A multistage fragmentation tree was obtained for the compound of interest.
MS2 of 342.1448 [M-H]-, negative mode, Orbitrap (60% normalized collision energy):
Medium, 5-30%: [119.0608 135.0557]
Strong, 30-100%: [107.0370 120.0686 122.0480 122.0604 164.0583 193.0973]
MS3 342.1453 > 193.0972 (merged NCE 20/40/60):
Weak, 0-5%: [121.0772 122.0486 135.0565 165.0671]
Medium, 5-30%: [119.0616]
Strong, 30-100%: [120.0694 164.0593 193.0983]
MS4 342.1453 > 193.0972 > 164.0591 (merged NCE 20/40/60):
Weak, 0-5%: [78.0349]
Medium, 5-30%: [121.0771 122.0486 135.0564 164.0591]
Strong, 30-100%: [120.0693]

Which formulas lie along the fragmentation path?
C18H20N3O4- -(C8H7NO2)-> C10H13N2O2- -(C2H5)-> C8H8N2O2-
Give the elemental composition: C18H21N3O4. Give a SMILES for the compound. CCOC(=O)c1cc(NC(=O)Nc2cccc(OC)c2)c(C)nc1C.
